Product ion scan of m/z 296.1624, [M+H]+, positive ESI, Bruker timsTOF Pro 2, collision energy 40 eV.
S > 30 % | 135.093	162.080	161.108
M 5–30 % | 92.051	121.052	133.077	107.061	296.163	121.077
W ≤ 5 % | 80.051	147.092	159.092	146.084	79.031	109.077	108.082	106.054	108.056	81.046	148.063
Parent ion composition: C15H18N7+
What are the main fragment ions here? 162.080 C7H8N5+; 161.108 C10H13N2+; 135.093 C8H11N2+
Precursor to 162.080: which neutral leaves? C8H10N2
Candidate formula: C15H17N7
rdbe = 11
Identify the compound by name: 1-(6-methylpyridin-2-yl)-4-{[1,2,4]triazolo[4,3-b]pyridazin-6-yl}piperazine
Structure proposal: Cc1cccc(N2CCN(c3ccc4nncn4n3)CC2)n1
